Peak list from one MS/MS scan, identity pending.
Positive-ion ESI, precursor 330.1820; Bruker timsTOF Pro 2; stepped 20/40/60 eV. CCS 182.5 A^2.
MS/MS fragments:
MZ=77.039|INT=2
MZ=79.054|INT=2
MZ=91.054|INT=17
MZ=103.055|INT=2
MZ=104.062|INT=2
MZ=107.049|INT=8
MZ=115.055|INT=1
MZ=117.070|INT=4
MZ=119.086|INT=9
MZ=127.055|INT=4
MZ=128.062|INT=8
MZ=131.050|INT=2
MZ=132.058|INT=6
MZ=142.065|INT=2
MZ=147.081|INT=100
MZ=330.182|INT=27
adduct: [M+H]+
formula: C18H23N3O3
smiles: Cc1nnc(C2CN(CCc3ccc4c(c3)CCO4)CC(C)O2)o1
name: (2R,6R)-4-[2-(2,3-dihydro-1-benzofuran-5-yl)ethyl]-2-methyl-6-(5-methyl-1,3,4-oxadiazol-2-yl)morpholine
